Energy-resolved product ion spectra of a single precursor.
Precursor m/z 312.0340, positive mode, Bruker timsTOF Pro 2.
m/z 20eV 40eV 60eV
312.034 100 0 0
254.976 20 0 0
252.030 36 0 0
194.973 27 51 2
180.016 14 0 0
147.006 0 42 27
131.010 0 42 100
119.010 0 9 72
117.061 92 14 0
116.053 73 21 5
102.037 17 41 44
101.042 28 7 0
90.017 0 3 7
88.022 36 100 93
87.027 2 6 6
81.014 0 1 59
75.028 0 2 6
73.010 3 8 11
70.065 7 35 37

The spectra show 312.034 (C11H13F3NO2S2+) as the strongest signal at low energy, with 131.010 (C6H2F3+) taking its place at high energy.
Adduct	[M+H]+
Formula	C11H12F3NO2S2
Name	2-methyl-4-(2,4,5-trifluorobenzenesulfonyl)thiomorpholine
Smiles	CC1CN(S(=O)(=O)c2cc(F)c(F)cc2F)CCS1
